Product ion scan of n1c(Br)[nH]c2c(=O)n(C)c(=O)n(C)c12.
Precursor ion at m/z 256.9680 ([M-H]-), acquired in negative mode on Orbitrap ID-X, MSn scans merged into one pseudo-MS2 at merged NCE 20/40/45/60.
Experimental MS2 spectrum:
{"mass_to_charge": [41.998,64.006,65.998,78.009,78.919,92.001,107.012,163.025,171.951,173.967,199.946,212.941,217.956,241.943,256.967],
 "int": [4,9,2,2,69,4,2,3,20,2,61,4,2,31,100]}
